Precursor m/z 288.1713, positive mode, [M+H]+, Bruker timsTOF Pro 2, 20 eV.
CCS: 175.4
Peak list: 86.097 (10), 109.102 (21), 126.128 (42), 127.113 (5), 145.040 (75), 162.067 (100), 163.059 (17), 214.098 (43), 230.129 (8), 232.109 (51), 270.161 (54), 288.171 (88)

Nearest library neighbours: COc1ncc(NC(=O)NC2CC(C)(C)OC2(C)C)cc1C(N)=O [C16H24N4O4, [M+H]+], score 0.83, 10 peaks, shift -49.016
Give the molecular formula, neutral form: C16H21N3O2
Main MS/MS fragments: 270.161 C16H20N3O+; 232.109 C12H14N3O2+; 214.098 C12H12N3O+; 162.067 C8H8N3O+; 145.040 C8H5N2O+
What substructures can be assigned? amide, pyridine
Structure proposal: O=C(NC1CC(C)(C)OC1(C)C)c1c[nH]c2cccnc12
